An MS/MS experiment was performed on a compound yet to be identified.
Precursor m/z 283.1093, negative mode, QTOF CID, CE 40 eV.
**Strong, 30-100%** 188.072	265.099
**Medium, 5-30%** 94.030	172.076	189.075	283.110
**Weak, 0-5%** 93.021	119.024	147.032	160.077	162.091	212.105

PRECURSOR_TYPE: [M-H]-. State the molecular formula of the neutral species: C16H16N2O3. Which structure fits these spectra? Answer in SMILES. CC1(C)Cc2cccc(NC(=O)c3cc[nH]c(=O)c3)c2O1.
